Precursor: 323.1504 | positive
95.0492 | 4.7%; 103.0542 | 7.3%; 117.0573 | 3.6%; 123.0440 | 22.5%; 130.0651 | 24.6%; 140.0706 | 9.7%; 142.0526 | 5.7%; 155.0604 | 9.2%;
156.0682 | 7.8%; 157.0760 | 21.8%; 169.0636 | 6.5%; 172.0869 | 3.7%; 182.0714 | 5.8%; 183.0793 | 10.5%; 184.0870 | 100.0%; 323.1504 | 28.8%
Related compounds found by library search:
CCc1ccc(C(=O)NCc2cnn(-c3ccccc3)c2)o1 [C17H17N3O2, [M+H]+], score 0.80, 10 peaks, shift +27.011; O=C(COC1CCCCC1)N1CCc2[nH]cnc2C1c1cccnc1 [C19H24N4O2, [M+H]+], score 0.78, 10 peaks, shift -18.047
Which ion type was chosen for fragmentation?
[M+H]+
Formulas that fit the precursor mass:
C10H20ClFN8O (-0.4 ppm), C18H18N4O2 (+0.5 ppm), C15H22ClF3N2 (+2.4 ppm), C7H21ClF2N8O2 (-4.0 ppm); 20 CHNOPSFCl formulas within 5 ppm
Top-ranked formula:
C18H18N4O2
Loss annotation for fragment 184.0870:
C7H9NO2
Contained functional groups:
amide, pyridine, furan, imidazole
Proposed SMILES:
Cc1cc(C(=O)N2CCc3[nH]cnc3C2c2cccnc2)oc1C
Instrument:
Orbitrap ID-X, MSn scans merged into one pseudo-MS2
CE:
NCE 15/20/30/40/60 merged
